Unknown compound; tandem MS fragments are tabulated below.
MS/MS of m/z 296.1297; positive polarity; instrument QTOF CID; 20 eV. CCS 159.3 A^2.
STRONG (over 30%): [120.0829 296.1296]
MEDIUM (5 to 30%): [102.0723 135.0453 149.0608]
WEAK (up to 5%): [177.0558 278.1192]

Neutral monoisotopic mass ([M+H]+): 296.1297 - 1.0073 = 295.1224 Da
Of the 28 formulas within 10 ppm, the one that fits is C15H18FNO4 (+1.5 ppm, RDBE 7).
With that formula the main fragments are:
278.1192 C15H17FNO3+, loss of water (H2O)
120.0829 C5H11FNO+, loss of C10H8O3
102.0723 C5H9FN+, loss of C10H10O4
Everything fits O=C(CCc1cccc2c1OCO2)N1CC(F)CC1CO, a C15H18FNO4 molecule.
